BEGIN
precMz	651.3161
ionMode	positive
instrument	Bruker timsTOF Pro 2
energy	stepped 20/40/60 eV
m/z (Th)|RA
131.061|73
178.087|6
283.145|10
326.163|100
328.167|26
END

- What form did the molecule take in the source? [2M+H]+
- Molecular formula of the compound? C17H19N5O2
- Predicted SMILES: c1cc(CNC(=O)c2n[nH]c3c2CC(C)OC3C)cc2nc[nH]c12
